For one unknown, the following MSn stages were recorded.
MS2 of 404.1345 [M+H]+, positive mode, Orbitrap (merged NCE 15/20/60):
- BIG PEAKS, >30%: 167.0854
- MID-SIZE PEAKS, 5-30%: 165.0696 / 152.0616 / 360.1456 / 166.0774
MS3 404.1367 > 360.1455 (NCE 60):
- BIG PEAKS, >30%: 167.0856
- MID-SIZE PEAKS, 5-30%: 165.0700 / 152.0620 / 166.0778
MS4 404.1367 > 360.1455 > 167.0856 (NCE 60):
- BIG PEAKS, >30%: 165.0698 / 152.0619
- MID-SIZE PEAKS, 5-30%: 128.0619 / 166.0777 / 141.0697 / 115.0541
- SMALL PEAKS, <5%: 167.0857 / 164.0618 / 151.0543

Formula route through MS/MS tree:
C21H18N5O4+ -(CO2)-> C20H18N5O2+ -(C7H7N5O2)-> C13H11+
Formula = C21H17N5O4
Smiles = n1(CC(=O)O)cnc2c(NC(=O)OC(c3ccccc3)c3ccccc3)ncnc21
